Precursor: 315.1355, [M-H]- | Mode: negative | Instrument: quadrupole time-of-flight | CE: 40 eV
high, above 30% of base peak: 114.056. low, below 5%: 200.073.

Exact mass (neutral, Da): 316.1423. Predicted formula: C17H20N2O4. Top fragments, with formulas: 114.056 C5H8NO2-. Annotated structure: O=C(O)C1CCCN1C(=O)Cc1ccc(N2CCCC2=O)cc1.
